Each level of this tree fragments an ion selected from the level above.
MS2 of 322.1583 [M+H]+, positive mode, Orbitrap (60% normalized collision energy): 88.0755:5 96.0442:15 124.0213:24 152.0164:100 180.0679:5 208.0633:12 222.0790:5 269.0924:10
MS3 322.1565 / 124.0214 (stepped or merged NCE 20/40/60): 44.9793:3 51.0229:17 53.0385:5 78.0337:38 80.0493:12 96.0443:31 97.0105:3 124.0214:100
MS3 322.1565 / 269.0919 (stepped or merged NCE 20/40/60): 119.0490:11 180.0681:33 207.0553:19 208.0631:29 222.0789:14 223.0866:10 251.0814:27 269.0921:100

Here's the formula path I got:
C16H24N3O2S+, minus C10H18N2O2 gives C6H6NS+
{"formula": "C16H23N3O2S", "smiles": "S(C)c1ncccc1C(=O)NCC1(N2CCOCC2)CCC1"}
